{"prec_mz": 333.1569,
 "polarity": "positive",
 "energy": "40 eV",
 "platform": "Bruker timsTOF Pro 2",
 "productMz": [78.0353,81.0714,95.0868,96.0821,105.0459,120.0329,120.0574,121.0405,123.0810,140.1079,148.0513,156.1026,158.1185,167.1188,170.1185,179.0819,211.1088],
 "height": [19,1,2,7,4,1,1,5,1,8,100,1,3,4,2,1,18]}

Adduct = [M+H]+
Formula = C16H20N4O4
Groups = carboxylic acid, amide, pyridine, piperidine
Smiles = O=C(O)CCC1CCCN(C(=O)Cn2nc3ccccn3c2=O)C1
